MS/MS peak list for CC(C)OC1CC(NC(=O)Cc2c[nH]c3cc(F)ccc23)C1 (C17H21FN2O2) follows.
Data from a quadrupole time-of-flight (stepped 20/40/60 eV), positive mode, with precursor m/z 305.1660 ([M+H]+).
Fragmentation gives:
88.076, Intensität 7 C4H10NO+
101.039, Intensität 5 C8H5+
128.050, Intensität 6 C9H6N+
130.123, Intensität 3 C7H16NO+
148.057, Intensität 100 C9H7FN+
245.109, Intensität 6 C14H14FN2O+
263.120, Intensität 44 C14H16FN2O2+
305.167, Intensität 9 C17H22FN2O2+
